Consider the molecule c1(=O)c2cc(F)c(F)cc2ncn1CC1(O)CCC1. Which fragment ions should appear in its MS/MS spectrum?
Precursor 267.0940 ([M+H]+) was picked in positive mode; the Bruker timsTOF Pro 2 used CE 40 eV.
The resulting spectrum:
128.031	5
140.032	6
156.027	10
165.027	5
166.012	13
183.037	100
CCS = 154.8
